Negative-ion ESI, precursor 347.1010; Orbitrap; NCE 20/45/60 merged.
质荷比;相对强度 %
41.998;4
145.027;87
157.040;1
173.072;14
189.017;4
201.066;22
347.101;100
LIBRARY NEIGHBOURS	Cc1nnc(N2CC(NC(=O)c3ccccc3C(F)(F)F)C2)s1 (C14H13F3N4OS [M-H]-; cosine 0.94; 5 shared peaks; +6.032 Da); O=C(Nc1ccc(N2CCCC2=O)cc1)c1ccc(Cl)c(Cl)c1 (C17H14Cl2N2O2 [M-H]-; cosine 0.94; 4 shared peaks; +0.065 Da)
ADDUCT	[M-H]-
CANDIDATE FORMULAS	C18H15F3N2O2 (-0.8 ppm), C13H21FN4O2S2 (-2.1 ppm), C15H25ClN2OS2 (-4.0 ppm); 50 CHNOPSFCl formulas within 5 ppm
FORMULA	C18H15F3N2O2
NAME	N-[3-(2-oxopyrrolidin-1-yl)phenyl]-4-(trifluoromethyl)benzamide
SMILES	O=C(Nc1cccc(N2CCCC2=O)c1)c1ccc(C(F)(F)F)cc1
